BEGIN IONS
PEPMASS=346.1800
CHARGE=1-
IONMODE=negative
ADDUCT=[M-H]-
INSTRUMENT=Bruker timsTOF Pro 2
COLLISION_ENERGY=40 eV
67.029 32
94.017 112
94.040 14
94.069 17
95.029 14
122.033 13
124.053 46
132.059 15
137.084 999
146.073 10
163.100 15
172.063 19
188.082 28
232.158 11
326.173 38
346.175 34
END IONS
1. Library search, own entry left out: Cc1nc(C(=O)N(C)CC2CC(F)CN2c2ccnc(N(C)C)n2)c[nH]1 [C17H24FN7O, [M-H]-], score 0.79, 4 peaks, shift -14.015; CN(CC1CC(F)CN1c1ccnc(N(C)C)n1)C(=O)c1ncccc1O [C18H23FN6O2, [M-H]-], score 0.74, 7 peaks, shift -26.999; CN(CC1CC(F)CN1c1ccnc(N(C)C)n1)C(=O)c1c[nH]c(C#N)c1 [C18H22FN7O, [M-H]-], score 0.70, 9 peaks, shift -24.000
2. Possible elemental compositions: C16H22FN7O (+0.8 ppm), C17H30ClNO4 (+2.7 ppm), C11H25N9O2S (+6.0 ppm); 34 CHNOPSFCl formulas within 10 ppm
3. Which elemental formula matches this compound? C16H22FN7O
4. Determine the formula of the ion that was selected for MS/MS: C16H21FN7O-
5. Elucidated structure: CN(C)c1nccc(N2CC(F)CC2CN(C)C(=O)c2cn[nH]c2)n1
